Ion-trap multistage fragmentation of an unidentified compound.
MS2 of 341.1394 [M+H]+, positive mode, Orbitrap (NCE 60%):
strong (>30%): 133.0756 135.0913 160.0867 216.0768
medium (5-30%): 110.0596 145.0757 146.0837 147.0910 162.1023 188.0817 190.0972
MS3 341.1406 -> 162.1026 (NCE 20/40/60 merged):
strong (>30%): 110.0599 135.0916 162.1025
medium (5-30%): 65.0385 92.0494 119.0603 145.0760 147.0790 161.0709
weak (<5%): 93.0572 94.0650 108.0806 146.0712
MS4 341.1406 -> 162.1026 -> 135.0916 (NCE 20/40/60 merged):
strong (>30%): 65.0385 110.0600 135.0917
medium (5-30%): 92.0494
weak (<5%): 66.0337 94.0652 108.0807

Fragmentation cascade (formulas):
C18H18FN4O2+ -(C9H6FNO2)-> C9H12N3+ -(CHN)-> C8H11N2+
What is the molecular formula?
C18H17FN4O2
Top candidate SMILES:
Cc1ccn2c(=O)c(NC(=O)Nc3ccc(C)c(F)c3)c(C)nc2c1
